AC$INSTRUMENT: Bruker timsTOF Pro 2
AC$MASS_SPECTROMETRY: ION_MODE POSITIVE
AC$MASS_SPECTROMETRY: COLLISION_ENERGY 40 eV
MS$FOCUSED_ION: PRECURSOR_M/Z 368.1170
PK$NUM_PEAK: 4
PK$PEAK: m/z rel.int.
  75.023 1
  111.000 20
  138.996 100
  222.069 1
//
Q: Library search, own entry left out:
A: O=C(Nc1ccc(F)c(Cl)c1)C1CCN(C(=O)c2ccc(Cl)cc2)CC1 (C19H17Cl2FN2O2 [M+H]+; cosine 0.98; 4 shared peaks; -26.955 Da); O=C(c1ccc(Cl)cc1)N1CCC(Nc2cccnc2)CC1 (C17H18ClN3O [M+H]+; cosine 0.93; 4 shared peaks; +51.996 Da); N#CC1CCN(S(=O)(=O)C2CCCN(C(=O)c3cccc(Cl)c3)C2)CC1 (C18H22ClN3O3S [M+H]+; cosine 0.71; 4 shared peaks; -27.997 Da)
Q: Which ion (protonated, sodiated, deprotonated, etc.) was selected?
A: [M+H]+
Q: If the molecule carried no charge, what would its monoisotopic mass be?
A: 367.1088
Q: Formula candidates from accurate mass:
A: C13H17F4N5OS (+2.0 ppm), C16H11F2N9 (-2.2 ppm), C20H18ClN3O2 (+2.6 ppm), C15H18ClF4N3O (+6.2 ppm), C14H25NO6S2 (-7.1 ppm); 109 CHNOPSFCl formulas within 10 ppm
Q: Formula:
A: C20H18ClN3O2
Q: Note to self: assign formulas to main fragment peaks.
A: 138.996 C7H4ClO+, 111.000 C6H4Cl+
Q: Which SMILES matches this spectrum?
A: N#Cc1ccc(NC(=O)C2CCN(C(=O)c3ccc(Cl)cc3)CC2)cc1
